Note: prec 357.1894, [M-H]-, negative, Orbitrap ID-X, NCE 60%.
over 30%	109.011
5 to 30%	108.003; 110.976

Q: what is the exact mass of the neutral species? 358.1967. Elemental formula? C22H30O2S. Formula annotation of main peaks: 109.011 C6H5S-, 108.003 C6H4S-. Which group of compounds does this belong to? Sesquiterpenoids. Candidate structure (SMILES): CC(C)=CCCC(C)=CCCC(C)=CCSc1ccccc1C(=O)O. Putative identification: Salirasib.
